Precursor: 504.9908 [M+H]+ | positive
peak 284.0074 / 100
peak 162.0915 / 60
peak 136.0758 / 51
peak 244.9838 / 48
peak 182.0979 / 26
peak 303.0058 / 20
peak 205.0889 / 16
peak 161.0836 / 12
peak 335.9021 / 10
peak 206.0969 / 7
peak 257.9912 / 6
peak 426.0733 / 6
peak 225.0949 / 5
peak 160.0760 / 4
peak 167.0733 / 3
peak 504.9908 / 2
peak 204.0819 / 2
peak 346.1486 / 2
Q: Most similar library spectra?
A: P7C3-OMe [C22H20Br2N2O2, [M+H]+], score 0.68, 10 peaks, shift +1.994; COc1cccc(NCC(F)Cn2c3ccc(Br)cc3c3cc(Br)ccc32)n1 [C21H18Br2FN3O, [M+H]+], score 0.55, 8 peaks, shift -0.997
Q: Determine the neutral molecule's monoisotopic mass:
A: 503.9848
Q: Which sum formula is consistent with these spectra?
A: C22H19Br2FN2O
Q: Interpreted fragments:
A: 284.0074 C15H11BrN+; 244.9838 C12H8BrN+; 182.0979 C10H13FNO+; 162.0915 C10H12NO+; 136.0758 C8H10NO+
Q: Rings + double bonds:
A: 13
Q: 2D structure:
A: COc1cccc(NCC(F)Cn2c3ccc(Br)cc3c3cc(Br)ccc32)c1
Q: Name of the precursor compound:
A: P7C3-A20
Q: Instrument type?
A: Orbitrap ID-X
Q: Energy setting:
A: NCE 30%
